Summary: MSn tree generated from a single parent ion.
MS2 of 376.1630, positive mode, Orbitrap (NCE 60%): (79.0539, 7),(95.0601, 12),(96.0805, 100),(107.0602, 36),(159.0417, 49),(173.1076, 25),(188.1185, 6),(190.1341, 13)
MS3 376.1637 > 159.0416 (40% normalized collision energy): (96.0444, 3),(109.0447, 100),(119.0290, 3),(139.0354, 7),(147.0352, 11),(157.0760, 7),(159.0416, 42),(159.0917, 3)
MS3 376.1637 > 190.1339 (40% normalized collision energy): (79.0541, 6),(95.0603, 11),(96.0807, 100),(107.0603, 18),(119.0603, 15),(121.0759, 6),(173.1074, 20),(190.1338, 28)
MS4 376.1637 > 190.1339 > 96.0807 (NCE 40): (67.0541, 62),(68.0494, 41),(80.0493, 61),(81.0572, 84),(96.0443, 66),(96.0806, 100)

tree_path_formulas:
C20H21F3N3O+ -(C12H15N3O)-> C8H6F3+
C20H21F3N3O+ -(C9H5F3O)-> C11H16N3+ -(C5H6N2)-> C6H10N+
Note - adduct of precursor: [M+H]+
Chemical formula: C20H20F3N3O
Assigned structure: O=C(Cc1cccc(C(F)(F)F)c1)N1CCC2CN(c3ccccn3)CC21
